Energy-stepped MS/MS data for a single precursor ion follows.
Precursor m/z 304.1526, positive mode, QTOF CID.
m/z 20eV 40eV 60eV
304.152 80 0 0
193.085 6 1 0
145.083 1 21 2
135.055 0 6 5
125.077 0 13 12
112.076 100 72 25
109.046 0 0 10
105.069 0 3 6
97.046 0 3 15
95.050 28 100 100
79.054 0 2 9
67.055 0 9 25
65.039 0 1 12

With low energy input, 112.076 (C6H10NO+) is the prominent product ion; with high energy input, 95.050 (C6H7O+) is.
Question: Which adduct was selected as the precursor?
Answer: [M+H-CH3OH]+
Question: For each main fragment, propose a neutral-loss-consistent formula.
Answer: 145.083 C8H11F2+, 112.076 C6H10NO+, 95.050 C6H7O+, 67.055 C5H7+, 65.039 C5H5+
Question: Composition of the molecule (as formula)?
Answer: C16H24F3NO3
Question: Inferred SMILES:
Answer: COC(=O)C1CCCC1NC(=O)CC1CCC(C(F)(F)F)CC1
